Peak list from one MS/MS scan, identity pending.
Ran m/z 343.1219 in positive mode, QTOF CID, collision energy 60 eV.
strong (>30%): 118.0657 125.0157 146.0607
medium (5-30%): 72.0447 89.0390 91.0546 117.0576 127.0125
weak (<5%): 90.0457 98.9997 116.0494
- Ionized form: [M+H]+
- Elemental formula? C19H19ClN2O2
- What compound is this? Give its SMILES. CN(C)C(=O)c1ccc2c(c1)CCN2C(=O)Cc1ccccc1Cl
